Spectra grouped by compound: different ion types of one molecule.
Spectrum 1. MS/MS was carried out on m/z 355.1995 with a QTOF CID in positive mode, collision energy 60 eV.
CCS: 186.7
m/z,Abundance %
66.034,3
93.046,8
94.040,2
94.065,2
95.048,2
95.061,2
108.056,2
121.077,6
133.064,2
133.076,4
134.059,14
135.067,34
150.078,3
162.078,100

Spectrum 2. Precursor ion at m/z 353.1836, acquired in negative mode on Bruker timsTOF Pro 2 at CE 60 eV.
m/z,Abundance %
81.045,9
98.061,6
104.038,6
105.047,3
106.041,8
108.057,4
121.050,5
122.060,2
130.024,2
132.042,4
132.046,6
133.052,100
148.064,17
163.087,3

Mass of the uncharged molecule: 354.1922 from 355.1995 as [M+H]+; 354.1909 from 353.1836 as [M-H]-.
{"formula": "C17H22N8O", "fragments": "from the [M+H]+ precursor, 162.078 C7H8N5+, 135.067 C6H7N4+, 133.076 C8H9N2+, 121.077 C7H9N2+, 93.046 C5H5N2+", "smiles": "Cc1nnc2ccc(NCC3CCC(=O)N(C)C3c3cnn(C)c3)nn12"}
